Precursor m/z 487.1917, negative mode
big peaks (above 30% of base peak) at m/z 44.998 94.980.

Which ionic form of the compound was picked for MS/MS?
[M+HCOO]-
Formula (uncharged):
C22H24F2N6O2
Give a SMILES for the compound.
CC(C)Oc1ccc(C(=O)N2CCN(Cc3nnnn3-c3ccc(F)c(F)c3)CC2)cc1
Which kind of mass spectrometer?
Orbitrap ID-X
CE:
NCE 20%
